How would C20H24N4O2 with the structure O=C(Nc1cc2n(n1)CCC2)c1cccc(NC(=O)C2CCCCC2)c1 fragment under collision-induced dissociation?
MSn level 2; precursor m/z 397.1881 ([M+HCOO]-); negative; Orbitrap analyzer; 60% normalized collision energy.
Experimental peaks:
intense (>30%): 44.9977
moderate (5-30%): 241.1089 [C13H13N4O-] 202.1232 [C13H16NO-] 92.0501 [C6H6N-] 351.1824 [C20H23N4O2-] 126.0919 [C7H12NO-] 148.0511 [C7H6N3O-]
faint (<5%): 41.9981 [CNO-]
